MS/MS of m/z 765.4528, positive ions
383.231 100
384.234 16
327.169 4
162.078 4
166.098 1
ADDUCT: [2M+H]+
NEUTRAL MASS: 382.2230
FORMULA: C19H26N8O
SMILES: Cc1nnc2ccc(NCC3CC(=O)N(C(C)(C)C)C3c3cnn(C)c3)nn12
INSTRUMENT: Bruker timsTOF Pro 2
COLLISION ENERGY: 20/40/60 eV combined
CCS: 282.1
